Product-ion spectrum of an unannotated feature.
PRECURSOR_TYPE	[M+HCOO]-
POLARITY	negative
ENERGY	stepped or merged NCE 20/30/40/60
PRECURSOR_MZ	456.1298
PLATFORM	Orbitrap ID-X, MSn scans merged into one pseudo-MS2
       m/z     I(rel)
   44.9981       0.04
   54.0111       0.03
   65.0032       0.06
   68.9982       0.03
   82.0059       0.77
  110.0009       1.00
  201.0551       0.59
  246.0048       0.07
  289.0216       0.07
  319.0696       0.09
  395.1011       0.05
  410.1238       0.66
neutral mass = 411.1318
precursor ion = C23H22NO9-
fragments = 410.1238 C22H20NO7-, 110.0009 C5H2O3-, 82.0059 C4H2O2-
neutral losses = CH2O2 (formic acid from the adduct) to 410.1238
formula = C22H21NO7
rdbe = 13
groups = amide, methoxy, benzene ring
smiles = COc1cc(NC(=O)c2cc(=O)c(OCc3ccccc3)co2)cc(OC)c1OC
